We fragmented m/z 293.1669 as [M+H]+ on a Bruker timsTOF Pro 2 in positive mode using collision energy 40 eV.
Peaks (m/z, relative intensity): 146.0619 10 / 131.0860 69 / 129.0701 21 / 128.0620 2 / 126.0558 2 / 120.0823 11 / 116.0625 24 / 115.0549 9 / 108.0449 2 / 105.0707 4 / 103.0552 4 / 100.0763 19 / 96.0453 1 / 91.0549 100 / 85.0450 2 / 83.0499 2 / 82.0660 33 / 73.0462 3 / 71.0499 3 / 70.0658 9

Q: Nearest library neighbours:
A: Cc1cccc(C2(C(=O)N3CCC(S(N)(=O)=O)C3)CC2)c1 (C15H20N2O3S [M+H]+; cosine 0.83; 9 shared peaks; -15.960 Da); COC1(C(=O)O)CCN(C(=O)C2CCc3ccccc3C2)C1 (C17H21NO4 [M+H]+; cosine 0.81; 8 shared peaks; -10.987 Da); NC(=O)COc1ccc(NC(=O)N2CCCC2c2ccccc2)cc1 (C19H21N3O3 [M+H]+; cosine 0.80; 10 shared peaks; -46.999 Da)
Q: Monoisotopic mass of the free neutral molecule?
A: 292.1587
Q: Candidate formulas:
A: C17H25O2P (+1.4 ppm), C15H26ClFO2 (-3.1 ppm), C16H21FN2O2 (+3.1 ppm), C9H18F2N8O (+8.4 ppm); 15 CHNOPSFCl formulas within 10 ppm
Q: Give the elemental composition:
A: C16H21FN2O2
Q: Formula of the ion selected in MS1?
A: C16H22FN2O2+
Q: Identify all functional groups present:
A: alcohol; urea; benzene ring; pyrrolidine
Q: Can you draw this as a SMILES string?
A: O=C(NC1CC(c2ccccc2)C1)N1CCC(F)(CO)C1
